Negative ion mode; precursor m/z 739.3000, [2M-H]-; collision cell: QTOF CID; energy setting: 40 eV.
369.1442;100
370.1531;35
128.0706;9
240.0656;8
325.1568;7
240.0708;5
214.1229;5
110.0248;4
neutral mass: 370.1529
formula: C20H22N2O5
precursor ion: C40H43N4O10-
fragments: 369.1442 C20H21N2O5-; 325.1568 C19H21N2O3-; 240.0656 C14H10NO3-; 214.1229 C14H16NO-; 128.0706 C6H10NO2-
smiles: O=C(NC(Cc1ccccc1)C(=O)N1CCCC(C(=O)O)C1)c1ccco1
